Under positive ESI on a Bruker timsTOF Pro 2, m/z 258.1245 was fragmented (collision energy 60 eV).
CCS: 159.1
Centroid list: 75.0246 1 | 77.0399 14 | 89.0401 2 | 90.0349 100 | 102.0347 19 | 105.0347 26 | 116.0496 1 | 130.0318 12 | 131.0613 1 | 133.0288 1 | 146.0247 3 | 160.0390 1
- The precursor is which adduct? [M+H]+
- Molecular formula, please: C14H15N3O2
- SMILES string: Cc1nnc(-c2ccccc2C(=O)NCC2CC2)o1
